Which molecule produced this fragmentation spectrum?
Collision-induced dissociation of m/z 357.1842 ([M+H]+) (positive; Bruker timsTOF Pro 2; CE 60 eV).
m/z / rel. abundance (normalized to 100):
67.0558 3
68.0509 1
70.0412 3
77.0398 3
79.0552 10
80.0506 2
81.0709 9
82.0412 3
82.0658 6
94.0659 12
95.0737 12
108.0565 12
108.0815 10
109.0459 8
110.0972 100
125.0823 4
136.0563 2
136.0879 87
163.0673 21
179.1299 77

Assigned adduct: [M+H]+. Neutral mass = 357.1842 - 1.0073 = 356.1769 Da.
Accurate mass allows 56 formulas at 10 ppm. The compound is C18H21FN6O (+2.3 ppm, 11 rings plus double bonds).
Main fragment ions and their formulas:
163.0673 C9H8FN2+, loss of C9H14N4O
125.0823 C5H9N4+, loss of C13H13FN2O
110.0972 C7H12N+, loss of C11H10FN5O
109.0459 C7H6F+, loss of C11H16N6O; fluorobenzyl
82.0658 C5H8N+, loss of C13H14FN5O
81.0709 C6H9+, loss of C12H13FN6O
Matched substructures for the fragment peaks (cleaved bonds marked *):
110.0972 *CC1CCCN(C*)C1
109.0459 *c1ccc(F)c(C)c1
82.0658 *C1CCCN(*)C1
Match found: C18H21FN6O / Cc1cc(-c2noc(CN3CCCC(Cn4cncn4)C3)n2)ccc1F
